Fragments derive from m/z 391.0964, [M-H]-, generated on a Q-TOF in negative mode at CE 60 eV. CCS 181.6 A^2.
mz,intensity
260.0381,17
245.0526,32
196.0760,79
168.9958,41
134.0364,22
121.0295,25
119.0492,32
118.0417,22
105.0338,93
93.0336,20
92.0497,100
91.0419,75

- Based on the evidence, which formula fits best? C18H20N2O6S
- Detected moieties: carboxylic acid, amide, methoxy, aniline nitrogen, sulfonamide, benzene ring
- Candidate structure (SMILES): COc1ccc(CCNC(C)=O)cc1S(=O)(=O)Nc1cccc(C(=O)O)c1
